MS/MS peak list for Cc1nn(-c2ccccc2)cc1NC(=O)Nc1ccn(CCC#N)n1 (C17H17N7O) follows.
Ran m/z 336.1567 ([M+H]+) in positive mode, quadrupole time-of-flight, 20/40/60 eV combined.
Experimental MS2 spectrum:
big peaks, 30-100% at m/z 200.0824 [C11H10N3O+] 336.1572 [C17H18N7O+].
mid-size peaks, 5-30% at m/z 77.0392 [C6H5+] 84.0562 [C3H6N3+] 97.0402 128.0499 [C9H6N+] 130.0654 131.0620 137.0825 [C6H9N4+] 145.0763 [C9H9N2+] 157.0764 [C10H9N2+] 172.0877 [C10H10N3+] 174.1030 [C10H12N3+].
small peaks, 0-5% at m/z 81.0453 [C4H5N2+] 93.0574 96.0561 [C4H6N3+] 104.0500 117.0574 155.0608 [C10H7N2+] 182.0716 [C11H8N3+].
